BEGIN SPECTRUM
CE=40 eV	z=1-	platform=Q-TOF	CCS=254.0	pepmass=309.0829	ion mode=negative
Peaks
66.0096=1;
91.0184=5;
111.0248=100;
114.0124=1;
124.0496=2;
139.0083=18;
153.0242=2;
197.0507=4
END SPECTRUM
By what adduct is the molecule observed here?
[M-H]-
Give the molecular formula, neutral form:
C13H15FN4O2S
Main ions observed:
197.0507 C7H9N4OS-; 139.0083 C4H3N4S-; 111.0248 C6H4FO-; 91.0184 C6H3O-
Can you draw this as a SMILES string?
Cc1nnc(NC(=O)NCC(C)Oc2ccccc2F)s1
